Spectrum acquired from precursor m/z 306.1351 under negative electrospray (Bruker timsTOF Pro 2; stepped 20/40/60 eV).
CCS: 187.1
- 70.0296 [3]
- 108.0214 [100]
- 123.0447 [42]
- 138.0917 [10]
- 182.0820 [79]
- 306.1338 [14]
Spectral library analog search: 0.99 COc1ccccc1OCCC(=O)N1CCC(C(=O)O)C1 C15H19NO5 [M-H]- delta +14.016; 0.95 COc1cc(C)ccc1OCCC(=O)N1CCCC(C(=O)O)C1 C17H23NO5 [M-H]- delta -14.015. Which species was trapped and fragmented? [M-H]-. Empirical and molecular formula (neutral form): C16H21NO5. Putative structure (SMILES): COc1ccccc1OCCC(=O)N1CCC(C)(C(=O)O)C1.
